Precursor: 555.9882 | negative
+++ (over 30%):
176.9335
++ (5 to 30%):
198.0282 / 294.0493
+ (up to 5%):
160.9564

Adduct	[M+Cl]-
Formula	C20H16Cl2F3N3O4S
Fragments	198.0282 C8H3F3N3-; 176.9335 C6H3Cl2S-
Class	Azoles / Triazoles
Groups	alcohol, thioether, benzene ring, aryl fluoride, aryl chloride
Smiles	c1(-c2cn(C3C(O)C(CO)OC(Sc4ccc(Cl)c(Cl)c4)C3O)nn2)cc(F)c(F)c(F)c1
Instrument	Orbitrap ID-X
Collision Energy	30% (normalized)
